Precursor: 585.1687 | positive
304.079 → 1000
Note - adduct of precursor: [2M+Na]+
Based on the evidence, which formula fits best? C13H15NO6
Product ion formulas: 304.079 C13H15NNaO6+
Which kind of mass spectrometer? Bruker timsTOF Pro 2
CE: 20/40/60 eV combined
Collision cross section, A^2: 221.7
